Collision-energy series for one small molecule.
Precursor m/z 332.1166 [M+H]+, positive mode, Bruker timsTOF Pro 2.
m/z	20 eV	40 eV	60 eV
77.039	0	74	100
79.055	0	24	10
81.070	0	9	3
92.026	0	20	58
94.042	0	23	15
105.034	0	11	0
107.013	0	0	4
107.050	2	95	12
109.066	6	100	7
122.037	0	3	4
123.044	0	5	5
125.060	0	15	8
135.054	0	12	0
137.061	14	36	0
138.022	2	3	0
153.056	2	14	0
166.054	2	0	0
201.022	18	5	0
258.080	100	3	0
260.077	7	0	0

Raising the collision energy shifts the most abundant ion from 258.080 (C11H16NO4S+) to 77.039 (C6H5+).
Determine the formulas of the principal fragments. 258.080 C11H16NO4S+, 201.022 C8H9O4S+, 137.061 C8H9O2+, 125.060 C7H9O2+, 109.066 C7H9O+, 107.050 C7H7O+, 105.034 C7H5O+, 94.042 C6H6O+. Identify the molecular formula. C14H21NO6S. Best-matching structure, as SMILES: O(C)c1ccc(OC)c(S(=O)(=O)N(C)C(C)C(=O)OCC)c1.
